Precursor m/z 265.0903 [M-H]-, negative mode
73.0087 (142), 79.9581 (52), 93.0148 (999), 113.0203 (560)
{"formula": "C12H12F2N4O", "precursor_ion": "C12H11F2N4O-", "groups": "amide; benzene ring; aryl fluoride", "smiles": "CCn1cnnc1CNC(=O)c1cc(F)ccc1F", "instrument": "Bruker timsTOF Pro 2", "collision_energy": "40 eV", "ccs": "157.7"}
